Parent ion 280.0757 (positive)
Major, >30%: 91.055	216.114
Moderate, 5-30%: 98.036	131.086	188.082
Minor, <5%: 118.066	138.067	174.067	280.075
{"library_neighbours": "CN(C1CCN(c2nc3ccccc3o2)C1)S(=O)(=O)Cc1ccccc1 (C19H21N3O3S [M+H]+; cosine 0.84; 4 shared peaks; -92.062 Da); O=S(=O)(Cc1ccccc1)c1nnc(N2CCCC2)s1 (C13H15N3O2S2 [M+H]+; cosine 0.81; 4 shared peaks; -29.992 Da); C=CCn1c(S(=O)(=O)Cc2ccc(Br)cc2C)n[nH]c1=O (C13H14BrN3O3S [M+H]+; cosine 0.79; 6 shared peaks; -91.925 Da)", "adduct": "[M+H]+", "candidate_formulas": "C12H13N3O3S (+2.4 ppm), C10H10FN7S (-6.5 ppm), C6H16Cl2FN5O2 (+6.9 ppm), C13H14NO4P (+8.5 ppm); 39 CHNOPSFCl formulas within 10 ppm", "formula": "C12H13N3O3S", "groups": "sulfone; benzene ring", "smiles": "C=CCn1c(S(=O)(=O)Cc2ccccc2)n[nH]c1=O", "instrument": "Bruker timsTOF Pro 2", "collision_energy": "20 eV", "ccs": "155.4"}
